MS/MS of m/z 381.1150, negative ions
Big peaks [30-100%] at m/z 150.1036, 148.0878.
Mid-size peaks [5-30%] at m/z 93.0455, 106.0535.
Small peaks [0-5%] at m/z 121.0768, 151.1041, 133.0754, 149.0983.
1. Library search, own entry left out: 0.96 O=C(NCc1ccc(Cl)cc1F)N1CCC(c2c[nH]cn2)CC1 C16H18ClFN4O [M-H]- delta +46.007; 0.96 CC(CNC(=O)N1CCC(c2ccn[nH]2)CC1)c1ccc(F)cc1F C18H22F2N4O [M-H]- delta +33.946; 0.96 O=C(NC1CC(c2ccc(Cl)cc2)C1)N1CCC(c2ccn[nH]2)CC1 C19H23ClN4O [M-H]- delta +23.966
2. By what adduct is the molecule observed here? [M+HCOO]-
3. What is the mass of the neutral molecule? 336.1153
4. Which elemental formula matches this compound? C16H18ClFN4O
5. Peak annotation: 150.1036 C8H12N3-; 148.0878 C8H10N3-; 121.0768 C7H9N2-; 106.0535 C6H6N2-; 93.0455 C5H5N2-
6. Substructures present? urea; benzene ring; piperidine; pyrazole; aryl fluoride; aryl chloride
7. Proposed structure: O=C(NCc1ccc(Cl)cc1F)N1CCC(c2ccn[nH]2)CC1
8. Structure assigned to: N-[(4-chloro-2-fluorophenyl)methyl]-4-(1H-pyrazol-5-yl)piperidine-1-carboxamide
9. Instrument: Bruker timsTOF Pro 2
10. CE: 60 eV
11. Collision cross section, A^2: 186.3
